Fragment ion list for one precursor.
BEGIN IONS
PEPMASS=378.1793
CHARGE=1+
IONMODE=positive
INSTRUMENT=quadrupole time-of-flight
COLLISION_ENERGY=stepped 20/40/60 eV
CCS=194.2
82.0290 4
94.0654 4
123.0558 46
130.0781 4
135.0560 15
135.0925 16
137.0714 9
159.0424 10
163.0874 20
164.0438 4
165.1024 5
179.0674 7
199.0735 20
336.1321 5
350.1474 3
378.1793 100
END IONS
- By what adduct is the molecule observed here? [M+H]+
- Formula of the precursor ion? C20H23F3N3O+
- Composition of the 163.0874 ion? C9H11N2O+
- Seeing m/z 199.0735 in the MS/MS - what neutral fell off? C9H13N3O
- Molecular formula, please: C20H22F3N3O
- Compute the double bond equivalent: 10
- Suggested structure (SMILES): O=C(c1cn(C)nc1C1CCC1)N1CCC(c2ccc(C(F)(F)F)cc2)C1
